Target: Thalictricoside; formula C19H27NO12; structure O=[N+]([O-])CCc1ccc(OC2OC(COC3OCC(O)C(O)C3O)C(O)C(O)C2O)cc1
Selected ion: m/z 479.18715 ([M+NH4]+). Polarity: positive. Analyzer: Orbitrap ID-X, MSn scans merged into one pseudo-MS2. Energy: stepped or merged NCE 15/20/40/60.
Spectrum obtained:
57.03340|59 69.03336|40 73.02828|86 85.02828|59 115.03905|91 145.04974|59 150.07629|46 295.10304|100.
